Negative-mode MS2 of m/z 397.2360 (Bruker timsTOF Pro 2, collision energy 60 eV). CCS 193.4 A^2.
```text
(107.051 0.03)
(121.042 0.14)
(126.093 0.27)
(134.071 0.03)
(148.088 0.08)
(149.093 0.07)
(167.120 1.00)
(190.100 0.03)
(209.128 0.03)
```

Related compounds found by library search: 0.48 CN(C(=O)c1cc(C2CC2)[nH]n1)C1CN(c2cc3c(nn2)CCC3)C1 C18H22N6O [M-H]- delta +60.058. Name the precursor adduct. [M-H]-. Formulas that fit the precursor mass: C21H30N6O2 (+0.6 ppm), C21H38N2OS2 (+1.8 ppm), C16H30F4N6O (+3.9 ppm), C26H30N4 (-9.5 ppm); 53 CHNOPSFCl formulas within 10 ppm. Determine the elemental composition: C21H30N6O2. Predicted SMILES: CCCC1(C(=O)NC2CN(C(=O)CCc3cn[nH]c3)CC2c2cncn2C)CC1.
